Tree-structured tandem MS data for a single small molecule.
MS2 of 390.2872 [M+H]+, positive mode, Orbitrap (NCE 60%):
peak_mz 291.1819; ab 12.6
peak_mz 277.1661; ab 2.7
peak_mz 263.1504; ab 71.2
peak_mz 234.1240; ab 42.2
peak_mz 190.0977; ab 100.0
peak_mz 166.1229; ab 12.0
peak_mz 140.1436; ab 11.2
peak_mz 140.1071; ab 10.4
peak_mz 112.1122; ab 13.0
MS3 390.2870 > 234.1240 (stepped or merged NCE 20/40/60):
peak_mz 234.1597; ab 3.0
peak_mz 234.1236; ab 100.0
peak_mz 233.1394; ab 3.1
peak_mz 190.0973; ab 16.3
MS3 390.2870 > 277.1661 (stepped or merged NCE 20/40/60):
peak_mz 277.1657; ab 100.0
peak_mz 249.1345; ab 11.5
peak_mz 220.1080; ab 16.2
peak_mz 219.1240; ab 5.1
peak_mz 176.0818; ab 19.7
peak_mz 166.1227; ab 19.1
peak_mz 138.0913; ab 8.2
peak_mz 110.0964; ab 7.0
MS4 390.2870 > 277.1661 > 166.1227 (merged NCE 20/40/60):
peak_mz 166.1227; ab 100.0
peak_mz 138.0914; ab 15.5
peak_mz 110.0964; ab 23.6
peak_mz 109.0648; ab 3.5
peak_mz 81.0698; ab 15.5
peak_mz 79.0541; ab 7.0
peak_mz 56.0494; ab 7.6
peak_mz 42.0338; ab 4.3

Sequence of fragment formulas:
C21H36N5O2+ -(C9H20N2)-> C12H16N3O2+
C21H36N5O2+ -(C7H15N)-> C14H21N4O2+ -(C4H5N3O)-> C10H16NO+
Identify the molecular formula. C21H35N5O2
Candidate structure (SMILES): COc1nccc(N2CCC(CC(=O)NCCCN3CCC(C)CC3)CC2)n1
What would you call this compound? 2-[1-(2-METHOXYPYRIMIDIN-4-YL)PIPERIDIN-4-YL]-N-[3-(4-METHYLPIPERIDIN-1-YL)PROPYL]ACETAMIDE
